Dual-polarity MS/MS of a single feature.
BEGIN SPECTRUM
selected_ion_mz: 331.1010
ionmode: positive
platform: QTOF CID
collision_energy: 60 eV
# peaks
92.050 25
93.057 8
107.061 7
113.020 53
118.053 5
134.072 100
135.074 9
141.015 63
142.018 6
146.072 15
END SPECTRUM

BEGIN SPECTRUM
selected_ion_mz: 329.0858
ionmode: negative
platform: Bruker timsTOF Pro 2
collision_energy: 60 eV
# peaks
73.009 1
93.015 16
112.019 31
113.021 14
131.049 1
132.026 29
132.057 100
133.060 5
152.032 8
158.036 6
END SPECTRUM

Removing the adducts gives 330.0937 from 331.1010 as [M+H]+; 330.0931 from 329.0858 as [M-H]-.
FORMULA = C16H12F2N4O2
FRAGMENTS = from the [M+H]+ precursor, 146.072 C8H8N3+; 141.015 C7H3F2O+; 134.072 C7H8N3+; 118.053 C7H6N2+; 113.020 C6H3F2+
NAME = N-(1H-1,3-benzodiazol-2-yl)-2-[(3,5-difluorophenyl)formamido]acetamide
SMILES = O=C(CNC(=O)c1cc(F)cc(F)c1)Nc1nc2ccccc2[nH]1
